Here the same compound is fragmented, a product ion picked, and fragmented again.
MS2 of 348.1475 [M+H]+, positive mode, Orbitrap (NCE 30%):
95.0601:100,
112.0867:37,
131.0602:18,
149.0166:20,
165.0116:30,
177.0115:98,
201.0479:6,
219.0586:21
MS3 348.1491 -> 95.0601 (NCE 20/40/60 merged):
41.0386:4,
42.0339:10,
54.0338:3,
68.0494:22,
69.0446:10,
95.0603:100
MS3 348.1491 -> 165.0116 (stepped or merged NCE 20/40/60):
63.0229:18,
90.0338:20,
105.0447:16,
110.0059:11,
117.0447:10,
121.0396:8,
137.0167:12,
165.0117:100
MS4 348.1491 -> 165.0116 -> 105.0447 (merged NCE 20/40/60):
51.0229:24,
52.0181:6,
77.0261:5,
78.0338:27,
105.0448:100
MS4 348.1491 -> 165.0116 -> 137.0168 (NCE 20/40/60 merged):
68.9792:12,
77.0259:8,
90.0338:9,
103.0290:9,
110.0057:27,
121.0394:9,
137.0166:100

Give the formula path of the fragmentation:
C16H22N5O2S+ -(C11H15N3O2S)-> C5H7N2+
C16H22N5O2S+ -(C9H17N3O)-> C7H5N2OS+ -(COS)-> C6H5N2+
C16H22N5O2S+ -(C9H17N3O)-> C7H5N2OS+ -(CO)-> C6H5N2S+
Question: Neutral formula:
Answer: C16H21N5O2S
Question: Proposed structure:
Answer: CCCCNc1cc(C#N)ccc1S(=O)(=O)NCCc1cn[nH]c1
